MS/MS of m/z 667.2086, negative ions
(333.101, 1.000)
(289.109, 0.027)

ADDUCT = [2M-H]-
FORMULA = C15H15FN4O4
PRECURSOR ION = C30H29F2N8O8-
INSTRUMENT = Bruker timsTOF Pro 2
COLLISION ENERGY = 20 eV
CCS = 235.0
